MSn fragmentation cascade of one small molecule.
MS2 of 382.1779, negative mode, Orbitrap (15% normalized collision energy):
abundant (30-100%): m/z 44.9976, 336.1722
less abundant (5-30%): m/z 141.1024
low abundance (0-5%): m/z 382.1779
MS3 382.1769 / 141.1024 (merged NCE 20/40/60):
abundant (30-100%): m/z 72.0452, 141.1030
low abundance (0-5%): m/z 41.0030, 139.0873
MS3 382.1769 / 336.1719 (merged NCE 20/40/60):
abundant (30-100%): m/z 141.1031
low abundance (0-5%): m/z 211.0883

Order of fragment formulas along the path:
C18H25FN3O5-, minus C11H12FNO4 gives C7H13N2O-
C18H25FN3O5-, minus CH2O2 gives C17H23FN3O3-
{"adduct": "[M+HCOO]-", "formula": "C17H24FN3O3", "smiles": "C(=O)(NCc1ccc(OCC)c(F)c1)N1CCCC(C(=O)NC)C1"}
